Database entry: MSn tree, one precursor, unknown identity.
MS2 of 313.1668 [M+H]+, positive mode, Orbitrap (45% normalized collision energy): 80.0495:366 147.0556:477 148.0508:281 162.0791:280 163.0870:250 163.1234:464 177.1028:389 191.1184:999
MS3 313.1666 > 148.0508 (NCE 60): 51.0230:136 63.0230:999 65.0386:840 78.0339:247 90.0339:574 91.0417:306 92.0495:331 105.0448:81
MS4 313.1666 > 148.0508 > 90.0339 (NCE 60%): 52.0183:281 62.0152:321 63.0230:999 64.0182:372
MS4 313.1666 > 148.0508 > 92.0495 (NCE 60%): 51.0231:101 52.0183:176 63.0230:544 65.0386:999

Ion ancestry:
C17H21N4O2+ -(C10H15NO)-> C7H6N3O+ -(CH2N2O)-> C6H4N+
C17H21N4O2+ -(C10H15NO)-> C7H6N3O+ -(CN2O)-> C6H6N+
Q: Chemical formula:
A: C17H20N4O2
Q: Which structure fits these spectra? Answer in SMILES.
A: CCN(CC)c1ccc(C=NNC(=O)c2ccncc2)c(O)c1
